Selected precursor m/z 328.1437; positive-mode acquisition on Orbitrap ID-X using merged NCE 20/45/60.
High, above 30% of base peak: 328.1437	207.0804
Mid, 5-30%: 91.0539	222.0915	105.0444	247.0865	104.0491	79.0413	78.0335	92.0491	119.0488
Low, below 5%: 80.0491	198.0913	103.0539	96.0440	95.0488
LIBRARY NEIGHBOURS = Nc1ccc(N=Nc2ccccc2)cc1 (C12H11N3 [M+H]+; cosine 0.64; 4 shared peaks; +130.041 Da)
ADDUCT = [M+H]+
FORMULA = C21H17N3O
FRAGMENTS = 247.0865 C16H11N2O+, 222.0915 C15H12NO+, 207.0804 C15H11O+, 105.0444 C6H5N2+, 91.0539 C7H7+
SMILES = c1ccc(C2=NN3C(C2)c2ccccc2OC3c2cccnc2)cc1
